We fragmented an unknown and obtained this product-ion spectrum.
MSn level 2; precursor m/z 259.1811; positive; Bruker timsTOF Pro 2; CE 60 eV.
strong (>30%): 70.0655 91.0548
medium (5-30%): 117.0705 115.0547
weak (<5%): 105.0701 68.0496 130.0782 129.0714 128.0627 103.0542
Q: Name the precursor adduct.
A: [M+H]+
Q: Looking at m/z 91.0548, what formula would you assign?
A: C7H7+
Q: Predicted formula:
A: C16H22N2O
Q: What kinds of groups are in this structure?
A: amide, secondary amine, benzene ring, pyrrolidine
Q: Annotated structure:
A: O=C(C1CCCN1)N1CCCC1Cc1ccccc1
